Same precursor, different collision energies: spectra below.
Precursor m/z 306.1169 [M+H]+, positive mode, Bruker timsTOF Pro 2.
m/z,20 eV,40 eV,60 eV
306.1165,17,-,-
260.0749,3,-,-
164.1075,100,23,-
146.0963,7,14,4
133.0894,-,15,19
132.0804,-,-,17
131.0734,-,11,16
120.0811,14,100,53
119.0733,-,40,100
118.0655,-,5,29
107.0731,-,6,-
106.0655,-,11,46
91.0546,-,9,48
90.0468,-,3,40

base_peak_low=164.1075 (C10H14NO+); base_peak_high=119.0733 (C8H9N+)
Write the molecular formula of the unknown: C16H19NO3S
Proposed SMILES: O=S(=O)(Cc1cccc(NCCCO)c1)c1ccccc1
